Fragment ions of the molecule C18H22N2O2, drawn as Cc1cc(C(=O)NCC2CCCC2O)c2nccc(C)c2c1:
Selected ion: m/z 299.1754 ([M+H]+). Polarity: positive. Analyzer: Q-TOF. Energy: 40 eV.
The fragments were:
strong (>30%): 184.0762 [C12H10NO+]
medium (5-30%): 156.0812 [C11H10N+] 183.0924 [C12H11N2+]
weak (<5%): 129.0697
Ion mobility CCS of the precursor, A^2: 173.1
